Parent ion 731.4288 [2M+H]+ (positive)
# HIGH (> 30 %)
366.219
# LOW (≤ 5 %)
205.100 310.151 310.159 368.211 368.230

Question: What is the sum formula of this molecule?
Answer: C22H27N3O2
Question: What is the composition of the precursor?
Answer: C44H55N6O4+
Question: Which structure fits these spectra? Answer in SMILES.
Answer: CCC(C)c1ccccc1N1CC(C(=O)NCc2ccc(C)nc2)CC1=O
Question: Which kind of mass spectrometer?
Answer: Bruker timsTOF Pro 2
Question: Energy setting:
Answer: 40 eV
Question: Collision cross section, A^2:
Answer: 260.3
